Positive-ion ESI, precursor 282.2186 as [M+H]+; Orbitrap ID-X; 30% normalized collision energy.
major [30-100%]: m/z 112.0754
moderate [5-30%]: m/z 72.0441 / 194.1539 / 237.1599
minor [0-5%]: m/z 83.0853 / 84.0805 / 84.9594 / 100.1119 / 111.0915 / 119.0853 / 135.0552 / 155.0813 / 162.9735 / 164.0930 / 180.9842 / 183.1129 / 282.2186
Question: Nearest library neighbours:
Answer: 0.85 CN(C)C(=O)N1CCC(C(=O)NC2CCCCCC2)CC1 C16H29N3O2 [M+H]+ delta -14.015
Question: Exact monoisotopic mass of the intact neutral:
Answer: 281.2103
Question: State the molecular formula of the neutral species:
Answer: C15H27N3O2
Question: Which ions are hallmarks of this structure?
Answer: 84.0805 = tetrahydropyridinium (piperidine type)
Question: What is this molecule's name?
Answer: N4-cyclohexyl-N1,N1-dimethylpiperidine-1,4-dicarboxamide
Question: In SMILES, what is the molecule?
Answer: CN(C)C(=O)N1CCC(C(=O)NC2CCCCC2)CC1
